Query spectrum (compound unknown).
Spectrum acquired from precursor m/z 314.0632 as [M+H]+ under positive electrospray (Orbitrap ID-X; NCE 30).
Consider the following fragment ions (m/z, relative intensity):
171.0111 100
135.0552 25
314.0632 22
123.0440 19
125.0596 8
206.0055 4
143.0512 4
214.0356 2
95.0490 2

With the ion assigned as [M+H]+, the free molecule has mass 314.0632 - 1.0073 = 313.0559.
34 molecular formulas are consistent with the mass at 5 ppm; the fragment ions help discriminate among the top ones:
C12H15N3O3S2 +1.4 ppm, 100%
C8H11F3N5O3P +2.4 ppm, 100%
C7H10F3N7O2S -3.0 ppm, 99%
C9H13F2N3O5S +4.9 ppm, 99%
Fragment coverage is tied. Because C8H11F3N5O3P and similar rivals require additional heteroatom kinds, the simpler C12H15N3O3S2 is chosen (+1.4 ppm; RDBE 7).
Top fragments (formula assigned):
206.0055 C5H8N3O2S2+, loss of C7H8O
171.0111 C7H7O3S+, loss of C5H9N3S
143.0512 C5H9N3S+, loss of C7H7O3S
Substructures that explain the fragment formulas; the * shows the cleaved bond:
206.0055 *S(=O)(=O)Nc1nnc(C(C)C)s1
171.0111 *S(=O)(=O)c1ccc(OC)cc1
143.0512 *Nc1nnc(C(C)C)s1
Final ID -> c1(C(C)C)nnc(NS(=O)(=O)c2ccc(OC)cc2)s1 | C12H15N3O3S2
